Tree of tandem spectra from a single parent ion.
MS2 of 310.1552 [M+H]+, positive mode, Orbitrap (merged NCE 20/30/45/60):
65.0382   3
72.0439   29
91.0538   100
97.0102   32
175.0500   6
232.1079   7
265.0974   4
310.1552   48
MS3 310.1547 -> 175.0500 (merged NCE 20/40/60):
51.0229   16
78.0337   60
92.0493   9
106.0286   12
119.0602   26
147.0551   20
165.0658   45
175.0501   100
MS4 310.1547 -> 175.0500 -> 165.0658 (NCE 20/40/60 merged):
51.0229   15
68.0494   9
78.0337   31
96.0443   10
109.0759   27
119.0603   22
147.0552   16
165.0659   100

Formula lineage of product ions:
C18H20N3O2+ -(C9H13N)-> C9H7N2O2+
Formula: C18H19N3O2
Smiles: c1(Cn2c(C)nc3c(O)cc(C(=O)N(C)C)cc32)ccccc1
